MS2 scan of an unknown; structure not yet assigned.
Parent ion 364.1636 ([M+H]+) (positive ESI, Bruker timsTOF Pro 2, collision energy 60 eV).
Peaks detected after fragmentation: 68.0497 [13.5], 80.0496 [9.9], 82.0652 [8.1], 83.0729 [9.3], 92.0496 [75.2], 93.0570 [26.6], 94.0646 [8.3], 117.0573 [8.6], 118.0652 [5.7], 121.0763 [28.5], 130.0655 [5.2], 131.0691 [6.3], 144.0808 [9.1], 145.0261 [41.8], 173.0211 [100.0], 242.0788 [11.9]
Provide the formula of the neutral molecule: C19H20F3N3O. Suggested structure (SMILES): O=C(NC1CCN(Cc2ccccn2)CC1)c1cccc(C(F)(F)F)c1. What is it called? N-{1-[(pyridin-2-yl)methyl]piperidin-4-yl}-3-(trifluoromethyl)benzamide.
